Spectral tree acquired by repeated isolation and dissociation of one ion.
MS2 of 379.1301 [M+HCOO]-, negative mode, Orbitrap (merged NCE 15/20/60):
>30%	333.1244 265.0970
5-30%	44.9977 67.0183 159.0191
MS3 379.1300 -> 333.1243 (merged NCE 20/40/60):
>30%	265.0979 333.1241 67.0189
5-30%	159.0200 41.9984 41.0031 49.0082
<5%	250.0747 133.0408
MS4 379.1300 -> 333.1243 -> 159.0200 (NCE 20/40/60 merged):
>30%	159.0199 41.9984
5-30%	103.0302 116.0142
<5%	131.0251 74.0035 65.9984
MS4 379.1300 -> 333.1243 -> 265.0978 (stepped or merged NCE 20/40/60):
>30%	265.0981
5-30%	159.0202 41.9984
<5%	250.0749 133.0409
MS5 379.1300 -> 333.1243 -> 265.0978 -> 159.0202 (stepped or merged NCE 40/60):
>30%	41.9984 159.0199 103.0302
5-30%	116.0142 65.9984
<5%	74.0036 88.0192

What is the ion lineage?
C21H19N2O5- -(CH2O2)-> C20H17N2O3- -(C12H14O)-> C8H3N2O2-
C21H19N2O5- -(CH2O2)-> C20H17N2O3- -(C4H4O)-> C16H13N2O2- -(C8H10)-> C8H3N2O2-
Give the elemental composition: C20H18N2O3
Annotated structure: CCc1ccc(C(=O)Nc2cccc(NC(=O)c3ccco3)c2)cc1
